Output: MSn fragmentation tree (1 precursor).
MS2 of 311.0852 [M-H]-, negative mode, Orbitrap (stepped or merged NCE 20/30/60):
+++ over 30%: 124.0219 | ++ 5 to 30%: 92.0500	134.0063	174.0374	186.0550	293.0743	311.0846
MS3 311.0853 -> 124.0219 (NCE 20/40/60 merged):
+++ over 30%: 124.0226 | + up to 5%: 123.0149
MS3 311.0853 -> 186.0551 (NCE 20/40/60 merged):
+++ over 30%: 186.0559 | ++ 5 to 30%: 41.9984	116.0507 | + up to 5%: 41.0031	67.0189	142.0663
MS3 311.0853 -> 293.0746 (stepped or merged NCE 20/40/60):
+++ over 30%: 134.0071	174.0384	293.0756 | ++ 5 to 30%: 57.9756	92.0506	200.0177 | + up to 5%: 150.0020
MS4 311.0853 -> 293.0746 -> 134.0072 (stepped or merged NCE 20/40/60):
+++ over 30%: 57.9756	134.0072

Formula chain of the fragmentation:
C17H15N2O2S- -(C11H9NO2)-> C6H6NS-
C17H15N2O2S- -(C6H7NS)-> C11H8NO2-
C17H15N2O2S- -(H2O)-> C17H13N2OS- -(C10H9NO)-> C7H4NS-
- Composition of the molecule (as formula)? C17H16N2O2S
- What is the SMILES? c12ccccc1NC(=O)C(CC(=O)Nc1ccccc1)CS2
